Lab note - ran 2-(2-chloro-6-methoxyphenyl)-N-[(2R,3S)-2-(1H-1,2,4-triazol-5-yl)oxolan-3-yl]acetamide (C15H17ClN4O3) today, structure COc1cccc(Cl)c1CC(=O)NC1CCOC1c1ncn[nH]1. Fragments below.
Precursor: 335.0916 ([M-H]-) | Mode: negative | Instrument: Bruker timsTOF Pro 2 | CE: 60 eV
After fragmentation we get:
81.0322 = 4 / 82.0391 = 11 <C3H4N3-> / 98.0357 = 23 <C3H4N3O-> / 106.0403 = 10 <C5H4N3-> / 108.0552 = 4 <C5H6N3-> / 123.0695 = 5 / 153.0776 = 100 <C6H9N4O->
CCS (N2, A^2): 178.7
